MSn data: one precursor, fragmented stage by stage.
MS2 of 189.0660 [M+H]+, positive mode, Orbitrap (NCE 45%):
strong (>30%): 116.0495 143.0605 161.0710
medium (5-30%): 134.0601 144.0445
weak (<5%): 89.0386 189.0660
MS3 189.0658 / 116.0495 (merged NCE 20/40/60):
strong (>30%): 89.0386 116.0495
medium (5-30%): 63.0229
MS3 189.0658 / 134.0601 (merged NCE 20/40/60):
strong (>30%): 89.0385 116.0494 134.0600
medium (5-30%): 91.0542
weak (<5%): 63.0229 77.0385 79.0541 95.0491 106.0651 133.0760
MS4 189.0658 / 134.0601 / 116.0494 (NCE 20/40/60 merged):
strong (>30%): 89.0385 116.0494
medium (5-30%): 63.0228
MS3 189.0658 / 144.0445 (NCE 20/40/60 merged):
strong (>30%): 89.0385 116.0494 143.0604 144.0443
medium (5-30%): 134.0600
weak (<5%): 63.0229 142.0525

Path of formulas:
C10H9N2O2+, minus C2HNO gives C8H8NO+, minus H2O gives C8H6N+
C10H9N2O2+, minus CH3NO gives C9H6NO+
{"formula": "C10H8N2O2", "smiles": "Nc1c(C(=O)O)ncc2ccccc12"}
